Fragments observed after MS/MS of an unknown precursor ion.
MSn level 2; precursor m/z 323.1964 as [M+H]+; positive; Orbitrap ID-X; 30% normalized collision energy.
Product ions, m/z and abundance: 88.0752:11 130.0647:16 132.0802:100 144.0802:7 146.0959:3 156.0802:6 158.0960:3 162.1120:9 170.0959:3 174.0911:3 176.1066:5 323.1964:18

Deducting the [M+H]+ adduct from the precursor gives 323.1964 - 1.0073 = 322.1891 Da.
Candidates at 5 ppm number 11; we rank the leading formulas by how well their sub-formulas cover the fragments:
C17H26N2O4 -0.4 ppm, 95%
C18H27FN2S +3.8 ppm, 83%
C18H22N6 -4.6 ppm, 83%
C10H23FN8O3 +4.4 ppm, 24%
Only C17H26N2O4 explains m/z 162.1120, assigning it to C7H16NO3+; C18H22N6 does not.
Top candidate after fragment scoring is C17H26N2O4 at -0.4 ppm with RDBE 6.
Main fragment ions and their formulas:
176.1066 C11H14NO+, loss of C6H13NO3
162.1120 C7H16NO3+, loss of C10H11NO
156.0802 C11H10N+, loss of C6H17NO4
144.0802 C10H10N+, loss of C7H17NO4
132.0802 C9H10N+, loss of C8H17NO4
130.0647 C9H8N+, loss of C8H19NO4
88.0752 C4H10NO+, loss of C13H17NO3
Taken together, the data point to 1-[(2-HYDROXY-3-METHOXYPROPYL)(2-HYDROXYETHYL)AMINO]-3-(1H-INDOL-1-YL)PROPAN-2-OL (C17H26N2O4; COCC(O)CN(CCO)CC(O)Cn1ccc2ccccc21).
